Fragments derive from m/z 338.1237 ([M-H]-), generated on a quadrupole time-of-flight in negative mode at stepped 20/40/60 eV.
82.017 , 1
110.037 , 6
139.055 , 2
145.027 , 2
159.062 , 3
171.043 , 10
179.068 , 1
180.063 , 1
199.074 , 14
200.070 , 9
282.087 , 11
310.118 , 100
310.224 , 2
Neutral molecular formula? C15H16F3N5O
Annotated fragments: 200.070 C10H9F3N-, 199.074 C11H10F3-, 171.043 C9H6F3-
Does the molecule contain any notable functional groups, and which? amide; benzene ring; trifluoromethyl
Top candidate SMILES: O=C(Cn1cnnn1)NCC1(c2cccc(C(F)(F)F)c2)CCC1
